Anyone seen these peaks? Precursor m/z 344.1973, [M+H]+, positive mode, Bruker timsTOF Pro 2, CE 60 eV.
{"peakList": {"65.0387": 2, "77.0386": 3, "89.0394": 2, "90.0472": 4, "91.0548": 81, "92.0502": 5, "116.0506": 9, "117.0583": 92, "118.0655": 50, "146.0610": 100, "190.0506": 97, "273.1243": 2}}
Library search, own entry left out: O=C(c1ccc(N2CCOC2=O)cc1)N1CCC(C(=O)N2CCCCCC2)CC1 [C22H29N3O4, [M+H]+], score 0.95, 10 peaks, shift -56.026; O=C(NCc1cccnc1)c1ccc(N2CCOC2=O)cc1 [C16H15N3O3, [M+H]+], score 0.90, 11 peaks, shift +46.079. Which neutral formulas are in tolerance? C19H25N3O3 (+1.3 ppm), C16H29ClF3NO (+3.0 ppm), C13H27F2N3O5 (-5.4 ppm), C12H30FN5OS2 (+7.1 ppm); 38 CHNOPSFCl formulas within 10 ppm. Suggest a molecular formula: C19H25N3O3. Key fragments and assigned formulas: 190.0506 C10H8NO3+, 146.0610 C9H8NO+, 117.0583 C8H7N+. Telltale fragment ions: 77.0386 = phenyl. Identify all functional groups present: amide, tertiary amine, carbamate, benzene ring, piperidine, pyrrolidine. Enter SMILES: C1CCCN1C1CCCN(C(=O)c2ccc(N3CCOC3=O)cc2)C1. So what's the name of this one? 3-{4-[3-(pyrrolidin-1-yl)piperidine-1-carbonyl]phenyl}-1,3-oxazolidin-2-one.
